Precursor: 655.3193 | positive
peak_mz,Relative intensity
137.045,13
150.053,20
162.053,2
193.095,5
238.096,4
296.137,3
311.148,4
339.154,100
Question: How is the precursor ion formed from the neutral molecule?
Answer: [2M+Na]+
Question: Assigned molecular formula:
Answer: C15H20N6O2
Question: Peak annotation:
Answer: 339.154 C15H20N6NaO2+, 193.095 C8H14N2NaO2+, 150.053 C6H9NNaO2+
Question: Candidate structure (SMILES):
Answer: CNC(=O)CC1(O)CCCN(c2nnnn2-c2ccccc2)C1
Question: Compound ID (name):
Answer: 2-[3-hydroxy-1-(1-phenyl-1H-1,2,3,4-tetrazol-5-yl)piperidin-3-yl]-N-methylacetamide
Question: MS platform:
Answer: Bruker timsTOF Pro 2
Question: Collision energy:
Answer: stepped 20/40/60 eV
Question: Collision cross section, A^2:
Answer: 240.3
